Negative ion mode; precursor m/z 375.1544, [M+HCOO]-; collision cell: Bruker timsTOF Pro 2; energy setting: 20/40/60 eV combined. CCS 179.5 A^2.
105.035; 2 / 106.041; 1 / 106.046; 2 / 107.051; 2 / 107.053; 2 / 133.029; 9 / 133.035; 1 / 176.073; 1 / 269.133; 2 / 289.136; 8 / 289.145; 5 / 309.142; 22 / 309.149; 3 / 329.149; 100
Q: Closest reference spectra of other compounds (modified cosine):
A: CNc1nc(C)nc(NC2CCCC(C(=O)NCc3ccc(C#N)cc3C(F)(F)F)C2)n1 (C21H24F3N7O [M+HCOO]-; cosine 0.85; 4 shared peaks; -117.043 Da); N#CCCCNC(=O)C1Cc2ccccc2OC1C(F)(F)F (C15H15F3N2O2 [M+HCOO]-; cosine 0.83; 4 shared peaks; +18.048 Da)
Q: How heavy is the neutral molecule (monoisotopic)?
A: 330.1555
Q: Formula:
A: C16H21F3N2O2
Q: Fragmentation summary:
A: 329.149 C16H20F3N2O2-; 309.142 C16H19F2N2O2-; 133.029 C8H5O2-
Q: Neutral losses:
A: CH2O2 (formic acid from the adduct) to 329.149
Q: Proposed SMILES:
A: N1(C(=O)Cc2cccc(O)c2)CCN(CC(F)(F)F)CC1(C)C
